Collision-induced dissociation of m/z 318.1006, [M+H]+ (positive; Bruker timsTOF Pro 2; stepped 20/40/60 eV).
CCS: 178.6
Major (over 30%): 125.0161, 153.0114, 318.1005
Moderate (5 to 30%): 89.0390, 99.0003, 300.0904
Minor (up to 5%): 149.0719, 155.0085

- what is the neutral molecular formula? C16H16ClN3O2
- Proposed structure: Cc1ccc(C(=O)NCc2cc(=O)[nH]c(C3CC3)n2)cc1Cl
